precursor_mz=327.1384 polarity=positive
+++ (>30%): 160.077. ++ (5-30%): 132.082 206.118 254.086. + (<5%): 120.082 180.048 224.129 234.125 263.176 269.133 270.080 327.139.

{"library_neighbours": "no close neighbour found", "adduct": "[M+H]+", "neutral_mass": "326.1300", "candidate_formulas": "C15H22N2O4S (+3.4 ppm), C14H24ClFO5 (+4.6 ppm), C18H18F4O (+5.4 ppm), C12H18N6O5 (-8.4 ppm); 54 CHNOPSFCl formulas within 10 ppm", "formula": "C15H22N2O4S", "smiles": "CCOCC(=O)Nc1ccc(C)c(S(=O)(=O)NC2CC2)c1C", "name": "N-[3-(cyclopropylsulfamoyl)-2,4-dimethylphenyl]-2-ethoxyacetamide", "instrument": "Bruker timsTOF Pro 2", "collision_energy": "20 eV", "ccs": "178.6"}
